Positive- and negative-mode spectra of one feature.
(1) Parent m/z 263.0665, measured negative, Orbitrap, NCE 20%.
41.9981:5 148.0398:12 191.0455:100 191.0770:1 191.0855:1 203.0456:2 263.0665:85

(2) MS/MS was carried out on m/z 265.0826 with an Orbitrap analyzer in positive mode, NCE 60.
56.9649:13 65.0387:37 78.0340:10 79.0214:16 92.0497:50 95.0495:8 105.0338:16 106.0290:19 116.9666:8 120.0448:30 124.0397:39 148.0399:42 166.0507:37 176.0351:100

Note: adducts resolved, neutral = 264.0738 from 263.0665 as [M-H]-; 264.0753 from 265.0826 as [M+H]+.
FORMULA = C12H12N2O5
FRAGMENTS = from the [M+H]+ precursor, 176.0351 C9H6NO3+, 148.0399 C8H6NO2+, 120.0448 C7H6NO+, 92.0497 C6H6N+, 65.0387 C5H5+
SMILES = c1(C(=O)NCCC(=O)O)ccc2c(c1)OCC(=O)N2
